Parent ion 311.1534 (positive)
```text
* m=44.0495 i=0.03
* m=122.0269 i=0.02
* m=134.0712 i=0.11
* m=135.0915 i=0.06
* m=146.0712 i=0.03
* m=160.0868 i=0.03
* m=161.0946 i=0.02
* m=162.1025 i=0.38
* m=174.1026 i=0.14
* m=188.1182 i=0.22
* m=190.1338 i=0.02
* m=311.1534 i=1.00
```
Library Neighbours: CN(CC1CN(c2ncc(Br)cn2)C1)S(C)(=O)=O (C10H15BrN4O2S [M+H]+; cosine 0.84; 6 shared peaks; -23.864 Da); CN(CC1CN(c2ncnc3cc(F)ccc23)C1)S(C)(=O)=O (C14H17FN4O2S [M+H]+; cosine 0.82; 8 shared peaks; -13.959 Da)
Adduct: [M+H]+
Candidate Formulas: C14H22N4O2S (-0.7 ppm), C12H16F2N8 (-1.5 ppm), C14H19F5N2 (-2.3 ppm), C11H23FN4O3S (-4.4 ppm), C15H23N2O3P (+4.8 ppm); 14 CHNOPSFCl formulas within 5 ppm
Formula: C14H22N4O2S
Fragments: 188.1182 C11H14N3+; 174.1026 C10H12N3+; 162.1025 C9H12N3+
Groups: sulfonamide, pyrimidine
Smiles: CN(CC1CN(c2ncnc3c2CCCC3)C1)S(C)(=O)=O
Name: N-methyl-N-{[1-(5,6,7,8-tetrahydroquinazolin-4-yl)azetidin-3-yl]methyl}methanesulfonamide
Instrument: Orbitrap ID-X
Collision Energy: merged NCE 20/45/60
